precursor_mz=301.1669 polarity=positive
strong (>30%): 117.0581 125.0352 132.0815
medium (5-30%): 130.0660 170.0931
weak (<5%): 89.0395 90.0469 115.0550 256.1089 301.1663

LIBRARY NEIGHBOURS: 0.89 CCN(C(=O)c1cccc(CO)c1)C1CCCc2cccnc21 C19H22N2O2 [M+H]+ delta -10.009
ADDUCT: [M+H]+
CANDIDATE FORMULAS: C10H26Cl2N6 (+0.1 ppm), C16H20N4O2 (+3.3 ppm), C10H22F2N4O4 (-4.3 ppm), C16H28OS2 (+4.9 ppm), C15H24O6 (+7.8 ppm); 24 CHNOPSFCl formulas within 10 ppm
FORMULA: C16H20N4O2
FRAGMENTS: 132.0815 C9H10N+, 125.0352 C5H5N2O2+, 117.0581 C8H7N+
SMILES: CCN(C(=O)c1cc(O)n(C)n1)C1CCCc2cccnc21
INSTRUMENT: Bruker timsTOF Pro 2
COLLISION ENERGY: stepped 20/40/60 eV
CCS: 170.5
